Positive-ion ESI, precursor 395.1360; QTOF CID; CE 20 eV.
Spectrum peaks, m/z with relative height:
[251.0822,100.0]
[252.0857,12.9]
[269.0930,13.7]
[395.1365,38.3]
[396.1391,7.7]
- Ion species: [M+H]+
- What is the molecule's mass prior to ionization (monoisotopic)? 394.1277
- formula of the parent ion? C20H19N4O5+
- Assigned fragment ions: 269.0930 C15H13N2O3+, 251.0822 C15H11N2O2+
- Provide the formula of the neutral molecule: C20H18N4O5
- Count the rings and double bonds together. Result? 14
- SMILES: Cc1ccc(-c2nn(-c3ccccc3)cc2C(=O)OCC(=O)N2CCNC2=O)o1
